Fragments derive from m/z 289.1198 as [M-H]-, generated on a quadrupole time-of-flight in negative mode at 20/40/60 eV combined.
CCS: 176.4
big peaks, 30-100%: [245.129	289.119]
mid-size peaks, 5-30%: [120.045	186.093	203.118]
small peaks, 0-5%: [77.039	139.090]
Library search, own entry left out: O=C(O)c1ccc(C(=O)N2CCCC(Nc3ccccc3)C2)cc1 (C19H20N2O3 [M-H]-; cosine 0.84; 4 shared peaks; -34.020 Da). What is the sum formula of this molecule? C15H18N2O4. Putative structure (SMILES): CC(=O)NC1CCCN(C(=O)c2ccc(C(=O)O)cc2)C1.
